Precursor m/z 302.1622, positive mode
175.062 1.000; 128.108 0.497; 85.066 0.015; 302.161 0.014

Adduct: [M+H]+
Neutral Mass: 301.1539
Candidate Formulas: C15H19N5O2 (+3.5 ppm), C15H27NOS2 (+5.0 ppm), C20H19N3 (-9.9 ppm); 22 CHNOPSFCl formulas within 10 ppm
Formula: C15H19N5O2
Fragments: 175.062 C8H7N4O+, 128.108 C7H14NO+
Groups: urea, pyrazole, pyrimidine
Smiles: C1OCCN(C(=O)Nc2ccnc3cc(C)nn23)CC12CC2
Instrument: Bruker timsTOF Pro 2
Collision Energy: 20 eV
Ccs: 172.6
